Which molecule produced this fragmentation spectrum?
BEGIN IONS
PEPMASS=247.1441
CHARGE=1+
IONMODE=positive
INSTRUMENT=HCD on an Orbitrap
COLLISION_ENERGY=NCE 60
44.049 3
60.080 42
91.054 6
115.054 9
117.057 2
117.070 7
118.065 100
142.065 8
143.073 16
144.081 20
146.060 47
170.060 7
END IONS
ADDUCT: [M]+
FORMULA: C14H19N2O2+
GROUPS: carboxylic acid, quaternary ammonium, benzene ring, indole
NAME: Hypaphorine
SMILES: C[N+](C)(C)C(Cc1c[nH]c2ccccc12)C(=O)O
